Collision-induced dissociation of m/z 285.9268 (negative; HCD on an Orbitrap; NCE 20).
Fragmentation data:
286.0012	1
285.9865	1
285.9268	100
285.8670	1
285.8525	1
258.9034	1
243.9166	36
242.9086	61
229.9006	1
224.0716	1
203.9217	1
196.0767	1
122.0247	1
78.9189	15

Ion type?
[M-H]-
Monoisotopic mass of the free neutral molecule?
286.9349
Which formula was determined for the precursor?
C10H6BrClNO2-
Which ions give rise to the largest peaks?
243.9166 C8H4BrClNO-, 242.9086 C8H3BrClNO-, 78.9189 Br-
Fragment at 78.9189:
Br-
What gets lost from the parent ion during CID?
C2H2O (ketene) to 243.9166
Fingerprint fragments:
78.9189 = bromide
Molecular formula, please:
C10H7BrClNO2
Unsaturation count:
7
What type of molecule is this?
Organoheterocyclic compounds > Indoles and derivatives > Indoles
Functional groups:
ester, benzene ring, indole, aryl chloride, aryl bromide
Structure, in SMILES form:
CC(=O)Oc1c[nH]c2ccc(Br)c(Cl)c12
